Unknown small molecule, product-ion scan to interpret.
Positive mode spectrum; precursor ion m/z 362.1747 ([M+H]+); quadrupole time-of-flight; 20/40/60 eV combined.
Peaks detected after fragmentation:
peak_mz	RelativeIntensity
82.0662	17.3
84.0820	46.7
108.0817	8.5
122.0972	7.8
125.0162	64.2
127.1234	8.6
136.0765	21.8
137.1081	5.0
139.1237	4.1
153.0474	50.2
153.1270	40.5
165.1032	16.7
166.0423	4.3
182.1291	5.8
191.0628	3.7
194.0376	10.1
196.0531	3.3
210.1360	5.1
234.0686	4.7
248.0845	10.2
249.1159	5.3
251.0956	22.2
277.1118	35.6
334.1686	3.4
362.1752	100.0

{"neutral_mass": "361.1669", "precursor_ion": "C18H25ClN5O+", "diagnostic_ions": "125.0162 = chlorobenzyl, 84.0820 = tetrahydropyridinium (piperidine type)", "formula": "C18H24ClN5O", "rdbe": "9", "groups": "amide; secondary amine; benzene ring; piperidine; aryl chloride", "smiles": "c1ccc(C(C)(C)NC(=O)c2nnn(C3CCNCC3)c2C)cc1Cl", "name": "N-[2-(3-chlorophenyl)propan-2-yl]-5-methyl-1-(piperidin-4-yl)-1H-1,2,3-triazole-4-carboxamide"}
